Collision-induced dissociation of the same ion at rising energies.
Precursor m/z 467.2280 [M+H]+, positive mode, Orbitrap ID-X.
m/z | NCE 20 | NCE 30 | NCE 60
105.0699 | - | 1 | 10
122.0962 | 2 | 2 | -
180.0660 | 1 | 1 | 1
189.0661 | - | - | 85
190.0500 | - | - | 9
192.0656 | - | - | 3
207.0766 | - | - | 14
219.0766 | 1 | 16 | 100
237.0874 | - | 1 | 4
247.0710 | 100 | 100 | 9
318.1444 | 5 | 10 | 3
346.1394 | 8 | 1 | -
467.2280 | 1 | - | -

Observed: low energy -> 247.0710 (C12H11N2O4+) base peak; high energy -> 219.0766 (C11H11N2O3+) base peak.
{"fragments": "247.0710 C12H11N2O4+; 219.0766 C11H11N2O3+; 207.0766 C10H11N2O3+; 189.0661 C10H9N2O2+; 105.0699 C8H9+", "formula": "C25H30N4O5", "class": "Carboxylic acids and derivatives / Amino acids, peptides, and analogues", "smiles": "c1ccc(CCNC(=O)C(NC(=O)Cn2cnc3cc(OC)c(OC)cc3c2=O)C(C)C)cc1"}
